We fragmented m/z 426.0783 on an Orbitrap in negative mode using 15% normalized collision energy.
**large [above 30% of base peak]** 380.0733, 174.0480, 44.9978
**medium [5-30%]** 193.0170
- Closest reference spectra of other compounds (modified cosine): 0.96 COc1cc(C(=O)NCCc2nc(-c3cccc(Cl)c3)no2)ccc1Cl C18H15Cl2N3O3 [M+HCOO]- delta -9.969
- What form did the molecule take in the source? [M+HCOO]-
- Exact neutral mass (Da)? 381.0804
- Possible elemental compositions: C24H12FNO3 (-0.1 ppm), C16H14ClF2N5O2 (-0.8 ppm), C21H13F2NO4 (-3.1 ppm); 73 CHNOPSFCl formulas within 5 ppm
- Candidate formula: C16H14ClF2N5O2
- Give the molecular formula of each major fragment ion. 380.0733 C16H13ClF2N5O2-, 174.0480 C6H6F2N3O-
- What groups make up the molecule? amide; benzene ring; pyrazole; aryl chloride
- Structure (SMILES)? C(=O)(NCCc1nc(-c2ccc(Cl)cc2)no1)c1cn(C)nc1C(F)F
